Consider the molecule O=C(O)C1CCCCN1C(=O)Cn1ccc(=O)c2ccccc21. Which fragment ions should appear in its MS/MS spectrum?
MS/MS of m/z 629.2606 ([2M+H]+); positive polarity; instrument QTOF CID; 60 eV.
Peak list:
84.0814 4 C5H10N+
126.0921 4 C7H12NO+
142.0874 5 C7H12NO2+
146.0586 4 C9H8NO+
158.0608 4 C10H8NO+
170.0823 3 C8H12NO3+
186.0563 2 C11H8NO2+
204.0670 18
315.1348 100 C17H19N2O4+
CCS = 243.4
